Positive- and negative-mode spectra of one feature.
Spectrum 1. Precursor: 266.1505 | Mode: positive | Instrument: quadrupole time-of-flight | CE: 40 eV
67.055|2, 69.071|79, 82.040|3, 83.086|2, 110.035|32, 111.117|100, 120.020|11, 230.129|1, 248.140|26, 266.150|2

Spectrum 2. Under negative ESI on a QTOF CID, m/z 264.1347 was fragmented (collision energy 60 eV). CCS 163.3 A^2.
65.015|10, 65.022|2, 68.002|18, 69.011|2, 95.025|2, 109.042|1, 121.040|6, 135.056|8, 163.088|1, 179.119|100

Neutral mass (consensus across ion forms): 265.1432 from 266.1505 as [M+H]+; 265.1420 from 264.1347 as [M-H]-
Question: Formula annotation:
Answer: C13H19N3O3
Question: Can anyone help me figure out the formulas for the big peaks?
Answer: from the [M+H]+ precursor, 248.140 C13H18N3O2+, 120.020 C5H2N3O+, 111.117 C8H15+, 110.035 C4H4N3O+, 69.071 C5H9+
Question: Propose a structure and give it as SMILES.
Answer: CC1(C(=O)Nc2cc(C(=O)O)[nH]n2)CCCCCC1
